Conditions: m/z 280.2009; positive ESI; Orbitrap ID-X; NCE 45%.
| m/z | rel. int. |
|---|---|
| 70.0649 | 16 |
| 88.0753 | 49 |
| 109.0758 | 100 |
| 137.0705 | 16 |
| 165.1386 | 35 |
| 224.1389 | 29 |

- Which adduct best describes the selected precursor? [M+H]+
- Formula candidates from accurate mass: C10H26ClN7 (-0.7 ppm), C8H22FN9O (+1.8 ppm), C15H25N3O2 (-3.8 ppm), C13H24F3N3 (+5.0 ppm)
- What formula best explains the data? C15H25N3O2
- Parent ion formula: C15H26N3O2+
- Exercise: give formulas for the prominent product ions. 165.1386 C10H17N2+, 109.0758 C6H9N2+, 88.0753 C4H10NO+
- Which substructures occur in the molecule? amide; alcohol; pyrazole
- SMILES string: N1(C(=O)Cc2c(C)nn(CC(C)C)c2C)CC(C)(O)C1
